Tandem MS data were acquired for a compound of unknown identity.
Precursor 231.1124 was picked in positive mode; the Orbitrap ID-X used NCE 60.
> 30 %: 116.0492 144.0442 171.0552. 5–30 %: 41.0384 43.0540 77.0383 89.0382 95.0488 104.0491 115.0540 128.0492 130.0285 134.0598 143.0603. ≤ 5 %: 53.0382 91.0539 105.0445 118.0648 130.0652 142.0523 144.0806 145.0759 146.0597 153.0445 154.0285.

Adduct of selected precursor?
[M+H]+
Empirical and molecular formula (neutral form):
C13H14N2O2
Elucidated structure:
CC(C)n1ncc(C(=O)O)c1-c1ccccc1
